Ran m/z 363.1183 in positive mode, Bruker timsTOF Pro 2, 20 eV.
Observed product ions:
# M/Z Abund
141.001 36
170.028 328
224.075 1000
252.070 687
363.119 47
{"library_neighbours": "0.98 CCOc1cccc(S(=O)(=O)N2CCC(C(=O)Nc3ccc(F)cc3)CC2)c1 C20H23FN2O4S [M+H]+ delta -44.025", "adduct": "[M+H]+", "candidate_formulas": "C18H19FN2O3S (+2.7 ppm), C10H16ClFN10O2 (-5.5 ppm), C18H16F2N2O4 (+8.9 ppm); 116 CHNOPSFCl formulas within 10 ppm", "formula": "C18H19FN2O3S", "precursor_ion": "C18H20FN2O3S+", "smiles": "O=C(Nc1ccccc1F)C1CCN(S(=O)(=O)c2ccccc2)CC1"}
